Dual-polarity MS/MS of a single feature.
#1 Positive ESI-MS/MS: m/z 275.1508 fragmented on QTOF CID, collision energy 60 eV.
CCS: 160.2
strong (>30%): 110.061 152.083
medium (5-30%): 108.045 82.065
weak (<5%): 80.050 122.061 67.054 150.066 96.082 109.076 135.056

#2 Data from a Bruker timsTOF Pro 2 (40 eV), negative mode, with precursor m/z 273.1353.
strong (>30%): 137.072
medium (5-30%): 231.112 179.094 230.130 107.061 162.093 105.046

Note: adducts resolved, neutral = 274.1435 from 275.1508 as [M+H]+; 274.1426 from 273.1353 as [M-H]-.
{"formula": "C14H18N4O2", "fragments": "from the [M-H]- precursor, 230.130 C13H16N3O-, 179.094 C8H11N4O-, 162.093 C10H12NO-, 137.072 C7H9N2O-, 107.061 C6H7N2-", "smiles": "Nc1nc(O)cc(C2CCN(C(=O)C3CC=CC3)C2)n1"}
